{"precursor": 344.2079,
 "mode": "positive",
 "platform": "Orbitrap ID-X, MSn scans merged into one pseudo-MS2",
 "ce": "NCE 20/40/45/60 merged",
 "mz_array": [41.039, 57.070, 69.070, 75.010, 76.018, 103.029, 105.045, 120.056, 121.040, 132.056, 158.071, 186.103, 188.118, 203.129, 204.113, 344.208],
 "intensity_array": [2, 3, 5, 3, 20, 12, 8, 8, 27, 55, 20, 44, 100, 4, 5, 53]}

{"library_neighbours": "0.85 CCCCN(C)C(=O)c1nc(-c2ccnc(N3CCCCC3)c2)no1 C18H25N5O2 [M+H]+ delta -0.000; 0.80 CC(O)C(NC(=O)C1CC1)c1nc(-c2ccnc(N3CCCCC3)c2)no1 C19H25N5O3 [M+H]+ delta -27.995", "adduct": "[M+H]+", "formula": "C18H25N5O2", "fragments": "203.129 C11H15N4+; 132.056 C7H6N3+; 120.056 C6H6N3+; 105.045 C6H5N2+; 103.029 C6H3N2+; 76.018 C5H2N+; 69.070 C5H9+; 57.070 C4H9+", "smiles": "CC(C)(C)C(=O)NCc1nc(-c2ccc(N3CCCCC3)nc2)no1"}
